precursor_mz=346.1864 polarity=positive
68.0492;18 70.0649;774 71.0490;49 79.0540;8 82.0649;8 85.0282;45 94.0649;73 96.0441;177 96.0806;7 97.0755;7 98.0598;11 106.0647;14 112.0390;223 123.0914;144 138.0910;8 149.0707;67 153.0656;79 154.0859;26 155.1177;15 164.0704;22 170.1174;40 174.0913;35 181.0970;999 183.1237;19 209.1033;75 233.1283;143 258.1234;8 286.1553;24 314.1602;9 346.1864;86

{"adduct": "[M+H]+", "neutral_mass": "345.1801", "formula": "C17H23N5O3", "smiles": "CCOc1ccccc1NC(=O)N1CCC(n2cc(COC)nn2)C1", "instrument": "Orbitrap ID-X", "collision_energy": "NCE 20"}
